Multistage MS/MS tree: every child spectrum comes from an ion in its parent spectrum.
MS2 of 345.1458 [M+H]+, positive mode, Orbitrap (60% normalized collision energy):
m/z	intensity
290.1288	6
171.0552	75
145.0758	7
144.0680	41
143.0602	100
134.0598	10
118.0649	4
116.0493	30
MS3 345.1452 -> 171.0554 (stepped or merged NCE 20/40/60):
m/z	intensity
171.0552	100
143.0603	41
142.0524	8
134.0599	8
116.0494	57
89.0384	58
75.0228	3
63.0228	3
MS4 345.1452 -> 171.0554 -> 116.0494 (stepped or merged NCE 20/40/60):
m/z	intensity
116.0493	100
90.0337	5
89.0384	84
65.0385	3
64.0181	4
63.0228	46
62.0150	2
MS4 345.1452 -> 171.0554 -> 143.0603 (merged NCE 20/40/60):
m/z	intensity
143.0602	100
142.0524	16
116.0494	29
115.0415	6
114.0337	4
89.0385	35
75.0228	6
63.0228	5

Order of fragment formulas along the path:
C19H17N6O+ -(C9H10N4)-> C10H7N2O+ -(C2HNO)-> C8H6N+
C19H17N6O+ -(C9H10N4)-> C10H7N2O+ -(CO)-> C9H7N2+
Molecular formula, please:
C19H16N6O
Propose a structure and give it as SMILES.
n1ccn(-c2ccc(C(=O)Nc3cccc(-c4n[nH]c(C)n4)c3)cc2)c1
